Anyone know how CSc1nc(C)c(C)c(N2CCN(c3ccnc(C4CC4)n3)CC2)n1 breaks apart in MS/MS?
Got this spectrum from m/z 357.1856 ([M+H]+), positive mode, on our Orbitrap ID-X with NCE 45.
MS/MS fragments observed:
222.106 (100), 196.090 (81), 188.118 (55), 162.103 (52), 357.186 (45), 176.118 (4), 135.092 (4), 223.101 (3), 133.063 (3), 95.060 (3)
